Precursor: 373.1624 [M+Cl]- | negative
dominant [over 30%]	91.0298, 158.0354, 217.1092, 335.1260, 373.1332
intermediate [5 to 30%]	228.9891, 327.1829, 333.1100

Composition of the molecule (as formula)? C14H25F3N4O2
Fragment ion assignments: 91.0298 C5H3N2-
Proposed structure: CN1CCN(C)C(CNC(=O)N2CCC(O)(C(F)(F)F)CC2)C1
Instrument: Orbitrap ID-X, MSn scans merged into one pseudo-MS2
Which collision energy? merged NCE 15/20/40/60
